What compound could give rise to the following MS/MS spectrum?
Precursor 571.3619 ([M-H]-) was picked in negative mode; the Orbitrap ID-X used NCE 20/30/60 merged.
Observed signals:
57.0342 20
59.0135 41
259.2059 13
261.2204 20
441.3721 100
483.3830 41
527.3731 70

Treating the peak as [M-H]- leaves a neutral of 571.3619 + 1.0073 = 572.3692 Da.
Against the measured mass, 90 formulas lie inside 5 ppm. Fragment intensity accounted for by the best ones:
C28H53N4O6P -1.9 ppm, 77%
C29H53ClN4O5 -2.2 ppm, 77%
C34H52O7 -3.7 ppm, 93%
Chosen: C34H52O7. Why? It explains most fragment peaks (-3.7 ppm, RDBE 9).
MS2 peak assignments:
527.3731 C33H51O5-, loss of carbon dioxide (CO2)
483.3830 C32H51O3-, loss of C2O4
441.3721 C30H49O2-, loss of C4H2O5
261.2204 C18H29O-, loss of C16H22O6
59.0135 C2H3O2-, loss of C32H48O5; acetate or sugar cross-ring ion
Each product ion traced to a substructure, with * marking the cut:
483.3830 *CC(=O)OC1CCC2(C)C3=C(CCC2C1(C)C)C1(C)CCC(C(C)CCC(=C)C(*)C)C1(C)C(O)C3
441.3721 *OC1CCC2(C)C3=C(CCC2C1(C)C)C1(C)CCC(C(C)CCC(=C)C(*)C)C1(C)C(O)C3
59.0135 *CC(=O)O
Anyone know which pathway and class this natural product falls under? Terpenoids > Triterpenoids > Lanostane, Tirucallane and Euphane triterpenoids
Annotation: C=C(CCC(C)C1CCC2(C)C3=C(CC(O)C12C)C1(C)CCC(OC(=O)CC(=O)O)C(C)(C)C1CC3)C(C)C(=O)O, C34H52O7
